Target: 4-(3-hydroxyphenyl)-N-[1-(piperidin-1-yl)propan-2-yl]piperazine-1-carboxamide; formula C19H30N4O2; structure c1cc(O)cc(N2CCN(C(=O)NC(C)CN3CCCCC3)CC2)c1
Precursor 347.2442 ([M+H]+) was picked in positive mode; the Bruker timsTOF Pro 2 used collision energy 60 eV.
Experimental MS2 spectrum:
126.1281:100 136.0758:36 169.1333:22 134.0608:21 127.0868:20 135.0676:17 162.0918:16 113.0713:15 120.0445:14 84.0811:11 163.0878:11 262.1561:9 205.0970:8 133.0524:8 160.0756:8 70.0290:8
CCS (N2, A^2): 192.4
